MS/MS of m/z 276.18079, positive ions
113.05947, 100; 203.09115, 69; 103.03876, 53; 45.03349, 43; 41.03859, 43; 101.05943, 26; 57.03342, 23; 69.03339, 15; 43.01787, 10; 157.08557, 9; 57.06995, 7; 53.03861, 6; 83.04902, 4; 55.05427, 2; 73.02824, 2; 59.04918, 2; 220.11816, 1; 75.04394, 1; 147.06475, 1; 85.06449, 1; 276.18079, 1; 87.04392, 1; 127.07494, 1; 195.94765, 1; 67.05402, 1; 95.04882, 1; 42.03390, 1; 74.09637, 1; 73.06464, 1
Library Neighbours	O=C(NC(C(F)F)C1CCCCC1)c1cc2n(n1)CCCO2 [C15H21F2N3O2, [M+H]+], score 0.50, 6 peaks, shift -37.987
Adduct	[M+NH4]+
Formula	C13H22O5
Fragments	203.09115 C9H15O5+, 113.05947 C6H9O2+, 103.03876 C4H7O3+
Diagnostic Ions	57.06995 = butyl cation
Rdbe	3
Smiles	C#CCOCCOCCOCC(=O)OC(C)(C)C
Name	PROPARGYL-PEG2-CH2CO2TBU
Instrument	Orbitrap ID-X, MSn scans merged into one pseudo-MS2
Collision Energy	NCE 15/20/40/60 merged
